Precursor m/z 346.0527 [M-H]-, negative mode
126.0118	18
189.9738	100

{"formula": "C14H18ClNO5S", "smiles": "O=C(O)C(CNS(=O)(=O)c1ccc(Cl)cc1)C1CCOCC1", "instrument": "Bruker timsTOF Pro 2", "collision_energy": "40 eV", "ccs": "177.2"}
